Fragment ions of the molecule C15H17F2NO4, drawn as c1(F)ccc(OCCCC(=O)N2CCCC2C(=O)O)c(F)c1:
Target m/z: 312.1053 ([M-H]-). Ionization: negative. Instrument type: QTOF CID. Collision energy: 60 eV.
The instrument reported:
129.0153 100 C6H3F2O-
114.0554 30 C5H8NO2-
109.0089 22
89.0024 35 C6HO-
Ion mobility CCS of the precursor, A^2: 170.2
